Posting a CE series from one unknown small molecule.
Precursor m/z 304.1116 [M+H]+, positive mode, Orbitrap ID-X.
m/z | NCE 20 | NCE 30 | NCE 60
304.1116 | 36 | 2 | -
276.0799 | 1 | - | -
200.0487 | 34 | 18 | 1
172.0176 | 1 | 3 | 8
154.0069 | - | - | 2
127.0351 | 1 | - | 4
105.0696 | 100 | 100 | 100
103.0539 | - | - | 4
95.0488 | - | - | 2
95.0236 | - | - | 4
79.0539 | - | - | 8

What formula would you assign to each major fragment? 200.0487 C7H10N3O2S+, 105.0696 C8H9+
Formula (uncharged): C15H17N3O2S
2D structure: CCOC(=O)c1cnc(SCc2ccc(C)cc2)nc1N
